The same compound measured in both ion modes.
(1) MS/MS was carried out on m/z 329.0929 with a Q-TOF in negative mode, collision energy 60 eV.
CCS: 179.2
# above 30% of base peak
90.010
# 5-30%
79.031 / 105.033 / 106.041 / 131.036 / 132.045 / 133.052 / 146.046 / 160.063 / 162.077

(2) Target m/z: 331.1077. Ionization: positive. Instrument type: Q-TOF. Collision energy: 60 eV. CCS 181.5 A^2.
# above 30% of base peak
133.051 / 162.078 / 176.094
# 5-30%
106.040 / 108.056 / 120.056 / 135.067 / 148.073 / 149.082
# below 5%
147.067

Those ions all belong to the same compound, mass 330.1002 from 329.0929 as [M-H]-; 330.1004 from 331.1077 as [M+H]+.
- Formula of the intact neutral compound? C15H15ClN6O
- Major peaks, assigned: from the [M-H]- precursor, 162.077 C7H8N5-, 160.063 C7H6N5-, 146.046 C6H4N5-, 133.052 C6H5N4-, 132.045 C8H6NO-
- Structure, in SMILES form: CN(CC(=O)Nc1ccc(Cl)cc1)c1ncnc2c1cnn2C
